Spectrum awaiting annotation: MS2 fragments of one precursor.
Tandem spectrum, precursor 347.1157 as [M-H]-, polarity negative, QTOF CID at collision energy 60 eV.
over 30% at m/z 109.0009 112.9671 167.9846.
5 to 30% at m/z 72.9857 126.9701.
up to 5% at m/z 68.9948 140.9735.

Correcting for [M-H]-, the parent compound comes out at 347.1157 + 1.0073 = 348.1230 Da.
Formula: C14H19F3N4OS, -0.5 ppm, RDBE 6 (one of 88 candidates at 10 ppm).
Reading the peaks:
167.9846 C3HF3N3S-, loss of C11H17NO
68.9948 CF3-, loss of C13H18N4OS
Fragments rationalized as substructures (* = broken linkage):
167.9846 *Nc1nnc(C(F)(F)F)s1
68.9948 *C(F)(F)F
On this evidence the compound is 1-(decahydronaphthalen-2-yl)-3-[5-(trifluoromethyl)-1,3,4-thiadiazol-2-yl]urea (C14H19F3N4OS), SMILES C12CCCCC1CCC(NC(=O)Nc1nnc(C(F)(F)F)s1)C2.
